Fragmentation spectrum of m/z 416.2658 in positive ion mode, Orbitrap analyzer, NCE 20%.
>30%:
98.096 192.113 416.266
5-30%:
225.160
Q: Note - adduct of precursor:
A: [M+H]+
Q: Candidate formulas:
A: C13H35FN9O3P (+0.2 ppm), C22H33N5O3 (+0.4 ppm), C22H41NO2S2 (+1.6 ppm), C21H38ClN3O3 (-4.0 ppm); 23 CHNOPSFCl formulas within 5 ppm
Q: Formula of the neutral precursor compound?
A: C22H33N5O3
Q: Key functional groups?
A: urea; piperidine; imidazole
Q: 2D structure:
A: CC(C)(C)c1cn2nc(OCC3CCN(C(=O)NC4CCOCC4)CC3)ccc2n1
